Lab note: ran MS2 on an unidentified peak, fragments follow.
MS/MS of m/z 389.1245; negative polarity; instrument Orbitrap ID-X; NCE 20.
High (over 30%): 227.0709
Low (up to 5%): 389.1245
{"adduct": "[M-H]-", "formula": "C20H22O8", "name": "Resveratrol 3-Glucoside", "smiles": "OCC1OC(Oc2cc(O)cc(C=Cc3ccc(O)cc3)c2)C(O)C(O)C1O", "reported_from": "Vitis vinifera, Picea sitchensis and 46 more"}
